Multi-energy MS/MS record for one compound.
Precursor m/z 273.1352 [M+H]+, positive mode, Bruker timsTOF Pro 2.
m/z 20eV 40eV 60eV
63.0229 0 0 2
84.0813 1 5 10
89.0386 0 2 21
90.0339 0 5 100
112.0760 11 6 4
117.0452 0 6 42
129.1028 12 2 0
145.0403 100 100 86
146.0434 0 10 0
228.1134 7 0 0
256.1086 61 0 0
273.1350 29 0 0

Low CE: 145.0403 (C8H5N2O+) most intense. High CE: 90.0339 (C6H4N+) most intense.
Assigned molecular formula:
C14H16N4O2
Q: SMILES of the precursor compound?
c1cccc2[nH]nc(C(=O)N3CCCC(C(N)=O)C3)c12
